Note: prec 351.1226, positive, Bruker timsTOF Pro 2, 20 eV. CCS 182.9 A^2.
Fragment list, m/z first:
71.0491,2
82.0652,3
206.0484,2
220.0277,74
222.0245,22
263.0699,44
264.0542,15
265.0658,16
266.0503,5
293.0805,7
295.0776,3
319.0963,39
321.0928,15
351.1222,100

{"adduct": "[M+H]+", "neutral_losses": "CH4O (methanol) to 319.0963; C4H9NO (morpholine) to 264.0542; C4H8O2 (C4H8O2) to 263.0699", "formula": "C16H19ClN4O3", "groups": "amide; methoxy; benzene ring; morpholine; aryl chloride", "smiles": "COCC1CN(C(=O)c2nn(-c3cccc(Cl)c3)nc2C)CCO1", "name": "4-[2-(3-chlorophenyl)-5-methyl-2H-1,2,3-triazole-4-carbonyl]-2-(methoxymethyl)morpholine"}
